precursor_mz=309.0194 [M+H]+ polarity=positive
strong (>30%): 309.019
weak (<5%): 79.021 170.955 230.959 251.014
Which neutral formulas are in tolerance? C9H6F6O5 (+0.6 ppm), C14H10Cl2N2O2 (+0.6 ppm), C9H13Cl2F3N2S (-2.4 ppm), C7H11F2O9P (+4.1 ppm); 46 CHNOPSFCl formulas within 5 ppm. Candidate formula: C14H10Cl2N2O2. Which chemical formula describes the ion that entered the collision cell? C14H11Cl2N2O2+. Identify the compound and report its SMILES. Cc1cc(=O)oc2c1c(C)nn2-c1cc(Cl)ccc1Cl. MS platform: Orbitrap ID-X. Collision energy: 20% (normalized).
